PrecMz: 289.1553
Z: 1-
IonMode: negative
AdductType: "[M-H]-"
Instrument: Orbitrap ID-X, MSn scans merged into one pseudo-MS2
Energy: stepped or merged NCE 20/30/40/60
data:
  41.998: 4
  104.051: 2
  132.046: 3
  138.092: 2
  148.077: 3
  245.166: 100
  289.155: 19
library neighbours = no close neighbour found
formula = C16H22N2O3
precursor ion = C16H21N2O3-
fragments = 245.166 C15H21N2O-, 132.046 C8H6NO-, 41.998 CNO-
diagnostic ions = 41.998 = cyanate
smiles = O=C(CCC1CCCNC1)NCc1ccccc1C(=O)O
